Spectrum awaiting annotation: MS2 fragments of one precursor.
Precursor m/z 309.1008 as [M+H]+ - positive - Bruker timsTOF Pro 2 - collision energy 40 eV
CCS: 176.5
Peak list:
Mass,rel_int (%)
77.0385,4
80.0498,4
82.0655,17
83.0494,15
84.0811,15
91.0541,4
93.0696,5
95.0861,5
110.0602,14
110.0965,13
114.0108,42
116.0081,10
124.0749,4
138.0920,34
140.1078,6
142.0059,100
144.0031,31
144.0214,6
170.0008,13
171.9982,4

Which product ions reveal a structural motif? 77.0385 = phenyl. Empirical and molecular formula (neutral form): C15H17ClN2O3. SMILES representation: CCc1noc(CC)c1CC(=O)Nc1cccc(Cl)c1O.
